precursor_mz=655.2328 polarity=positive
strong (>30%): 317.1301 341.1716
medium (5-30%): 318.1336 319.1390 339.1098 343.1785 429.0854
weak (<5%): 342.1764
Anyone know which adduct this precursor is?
[2M+Na]+
Formula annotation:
C17H17FN2O3
MS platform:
Bruker timsTOF Pro 2
Collision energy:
20 eV
Collision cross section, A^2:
286.7
